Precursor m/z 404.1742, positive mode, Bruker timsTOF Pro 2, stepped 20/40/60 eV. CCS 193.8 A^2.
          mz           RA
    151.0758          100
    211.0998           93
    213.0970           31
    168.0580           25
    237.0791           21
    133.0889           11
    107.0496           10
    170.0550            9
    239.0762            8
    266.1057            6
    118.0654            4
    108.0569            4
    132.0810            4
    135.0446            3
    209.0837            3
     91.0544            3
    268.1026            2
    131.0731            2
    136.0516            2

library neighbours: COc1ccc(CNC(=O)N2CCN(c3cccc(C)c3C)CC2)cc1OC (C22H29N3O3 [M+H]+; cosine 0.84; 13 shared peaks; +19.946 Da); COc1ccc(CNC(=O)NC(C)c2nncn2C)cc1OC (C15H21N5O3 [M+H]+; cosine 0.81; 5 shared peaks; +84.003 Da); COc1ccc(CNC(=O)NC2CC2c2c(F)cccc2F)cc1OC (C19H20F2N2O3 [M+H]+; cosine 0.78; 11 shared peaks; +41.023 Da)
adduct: [M+H]+
neutral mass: 403.1663
candidate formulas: C21H26ClN3O3 (+1.6 ppm), C10H30N9O2PS2 (-8.0 ppm), C17H22FN9S (-8.4 ppm), C15H31ClFN3O4S (-9.6 ppm); 112 CHNOPSFCl formulas within 10 ppm
formula: C21H26ClN3O3
precursor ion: C21H27ClN3O3+
fragments: 266.1057 C13H17ClN3O+, 237.0791 C12H14ClN2O+, 211.0998 C11H16ClN2+, 168.0580 C9H11ClN+, 151.0758 C9H11O2+, 133.0889 C9H11N+, 118.0654 C8H8N+, 107.0496 C7H7O+
rdbe: 10
smiles: COc1ccc(CNC(=O)N2CCN(c3cc(Cl)ccc3C)CC2)cc1OC
